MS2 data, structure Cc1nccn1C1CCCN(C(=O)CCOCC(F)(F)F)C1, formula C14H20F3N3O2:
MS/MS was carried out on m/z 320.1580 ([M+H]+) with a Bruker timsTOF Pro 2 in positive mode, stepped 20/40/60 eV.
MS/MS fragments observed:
s, 30-100%: 84.0809 [C5H10N+] 320.1587 [C14H21F3N3O2+] 238.1058 [C10H15F3NO2+]
m, 5-30%: 138.0920 113.0213 [C3H4F3O+]
w, 0-5%: 83.0609 [C4H7N2+] 110.0604 [C6H8NO+] 82.0651 [C5H8N+]
Ion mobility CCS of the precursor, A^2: 164.5
